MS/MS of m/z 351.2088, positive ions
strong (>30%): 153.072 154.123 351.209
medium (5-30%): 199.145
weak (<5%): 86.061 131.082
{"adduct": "[M+H]+", "neutral_mass": "350.2006", "formula": "C19H27FN2O3", "smiles": "COc1ccc(C(C)NC(=O)C2COCCN2C2CCCC2)cc1F", "instrument": "Bruker timsTOF Pro 2", "collision_energy": "20 eV", "ccs": "186.2"}
